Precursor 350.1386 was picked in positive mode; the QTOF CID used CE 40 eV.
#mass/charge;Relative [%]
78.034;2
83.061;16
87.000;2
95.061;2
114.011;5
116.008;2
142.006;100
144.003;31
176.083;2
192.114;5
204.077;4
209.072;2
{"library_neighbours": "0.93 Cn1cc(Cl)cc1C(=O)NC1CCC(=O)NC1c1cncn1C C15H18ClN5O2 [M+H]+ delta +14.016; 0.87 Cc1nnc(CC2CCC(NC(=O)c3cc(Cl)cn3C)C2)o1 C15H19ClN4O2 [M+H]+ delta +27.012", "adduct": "[M+H]+", "formula": "C16H20ClN5O2", "fragments": "204.077 C10H10N3O2+, 192.114 C10H14N3O+, 142.006 C6H5ClNO+, 114.011 C5H5ClN+, 83.061 C4H7N2+", "smiles": "CN1C(=O)CCC(NC(=O)c2cc(Cl)cn2C)C1c1cncn1C"}
